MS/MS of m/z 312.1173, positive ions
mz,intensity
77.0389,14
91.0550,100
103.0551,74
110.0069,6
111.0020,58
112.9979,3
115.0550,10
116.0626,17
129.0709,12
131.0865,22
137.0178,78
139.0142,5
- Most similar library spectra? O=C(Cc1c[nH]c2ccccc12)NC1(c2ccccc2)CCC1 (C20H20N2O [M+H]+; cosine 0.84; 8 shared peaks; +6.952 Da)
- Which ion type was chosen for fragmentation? [M+H]+
- Which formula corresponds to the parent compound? C17H17N3OS
- Which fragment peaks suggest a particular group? 77.0389 = phenyl
- What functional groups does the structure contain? amide, benzene ring, imidazole, thiazole
- Annotated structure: O=C(NCc1cn2ccsc2n1)C1(c2ccccc2)CCC1
- Best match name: N-({imidazo[2,1-b][1,3]thiazol-6-yl}methyl)-1-phenylcyclobutane-1-carboxamide
- Instrument: Bruker timsTOF Pro 2
- Which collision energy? 60 eV
- CCS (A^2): 175.3
